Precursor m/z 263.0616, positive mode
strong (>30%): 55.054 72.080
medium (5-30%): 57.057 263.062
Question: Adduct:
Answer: [M+H]+
Question: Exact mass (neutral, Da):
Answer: 262.0543
Question: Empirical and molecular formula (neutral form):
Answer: C10H15ClN2O2S
Question: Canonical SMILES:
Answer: c1(Cl)ccccc1S(=O)(=O)NC(C)(C)CN
Question: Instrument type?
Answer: Orbitrap ID-X
Question: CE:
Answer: merged NCE 15/20/60
